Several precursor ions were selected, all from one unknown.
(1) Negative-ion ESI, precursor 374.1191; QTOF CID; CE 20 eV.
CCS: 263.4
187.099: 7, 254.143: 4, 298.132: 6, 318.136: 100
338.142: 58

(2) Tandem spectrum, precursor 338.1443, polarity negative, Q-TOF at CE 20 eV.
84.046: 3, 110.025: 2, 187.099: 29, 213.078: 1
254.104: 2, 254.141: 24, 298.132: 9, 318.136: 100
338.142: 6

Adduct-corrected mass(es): 339.1497 from 374.1191 as [M+Cl]-; 339.1516 from 338.1443 as [M-H]-.
1. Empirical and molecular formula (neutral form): C15H19F2N5O2
2. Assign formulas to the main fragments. from the [M-H]- precursor, 318.136 C15H17FN5O2-, 298.132 C15H16N5O2-, 254.141 C14H16N5-, 187.099 C10H11N4-
3. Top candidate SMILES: Cc1cc(C)n(-c2ccc(NC(=O)N(CCO)CC(F)F)cn2)n1
